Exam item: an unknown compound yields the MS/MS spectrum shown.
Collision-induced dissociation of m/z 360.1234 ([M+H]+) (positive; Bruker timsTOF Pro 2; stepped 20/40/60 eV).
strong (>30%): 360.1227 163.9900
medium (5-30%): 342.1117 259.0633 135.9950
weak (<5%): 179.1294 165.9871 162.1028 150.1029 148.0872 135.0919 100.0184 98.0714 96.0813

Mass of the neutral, [M+H]+ basis: 360.1234 - 1.0073 = 359.1161 Da
Mass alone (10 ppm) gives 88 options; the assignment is C17H18ClN5O2, error +3.4 ppm, RDBE 11.
Working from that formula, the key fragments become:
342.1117 C17H17ClN5O+, loss of water (H2O)
259.0633 C14H12ClN2O+, loss of C3H7N3O
163.9900 C8H3ClNO+, loss of C9H16N4O
162.1028 C9H12N3+, loss of C8H7ClN2O2
150.1029 C8H12N3+, loss of C9H7ClN2O2
135.9950 C7H3ClN+, loss of C10H16N4O2
100.0184 C7H2N+, loss of C10H17ClN4O2
Fragment-to-structure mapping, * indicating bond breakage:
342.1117 *C1(Cc2nncn2C)CCCN(C(=O)c2cc(C#N)ccc2Cl)C1
259.0633 *CC1(*)CCCN(C(=O)c2cc(C#N)ccc2Cl)C1
163.9900 *C(=O)c1cc(C#N)ccc1Cl
135.9950 *c1cc(C#N)ccc1Cl
The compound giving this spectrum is 4-chloro-3-{3-hydroxy-3-[(4-methyl-4H-1,2,4-triazol-3-yl)methyl]piperidine-1-carbonyl}benzonitrile, C17H18ClN5O2, SMILES Cn1cnnc1CC1(O)CCCN(C(=O)c2cc(C#N)ccc2Cl)C1.
